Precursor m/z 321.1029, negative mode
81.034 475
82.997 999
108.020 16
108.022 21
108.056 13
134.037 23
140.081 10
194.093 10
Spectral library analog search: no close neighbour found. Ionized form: [M-H]-. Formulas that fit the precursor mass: C14H18N4O3S (+0.7 ppm), C11H19FN4O4S (-2.9 ppm), C12H23ClF3O2P (+7.9 ppm); 59 CHNOPSFCl formulas within 10 ppm. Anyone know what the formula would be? C14H18N4O3S. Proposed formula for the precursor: C14H17N4O3S-. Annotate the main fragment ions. 82.997 C4H3S-. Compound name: N-[1-(2-methoxyethyl)-1H-pyrazol-3-yl]-2-[(thiophen-2-yl)formamido]propanamide. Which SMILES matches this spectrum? COCCn1ccc(NC(=O)C(C)NC(=O)c2cccs2)n1. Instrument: Bruker timsTOF Pro 2. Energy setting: 60 eV. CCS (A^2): 182.6.
